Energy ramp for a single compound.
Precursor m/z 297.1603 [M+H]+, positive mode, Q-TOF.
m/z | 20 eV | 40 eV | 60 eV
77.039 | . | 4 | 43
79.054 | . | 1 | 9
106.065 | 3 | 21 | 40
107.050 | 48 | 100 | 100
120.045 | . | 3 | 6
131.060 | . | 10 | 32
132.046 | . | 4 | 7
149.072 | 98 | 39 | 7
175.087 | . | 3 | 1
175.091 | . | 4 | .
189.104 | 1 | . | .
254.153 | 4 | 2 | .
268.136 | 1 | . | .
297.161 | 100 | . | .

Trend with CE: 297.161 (C18H21N2O2+) dominant early, 107.050 (C7H7O+) dominant late.
Product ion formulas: 149.072 C8H9N2O+, 131.060 C8H7N2+, 107.050 C7H7O+, 106.065 C7H8N+, 77.039 C6H5+. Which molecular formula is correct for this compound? C18H20N2O2. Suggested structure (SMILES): CC(CCc1ccc(O)cc1)Nc1ccc2c(c1)C(=O)NC2.
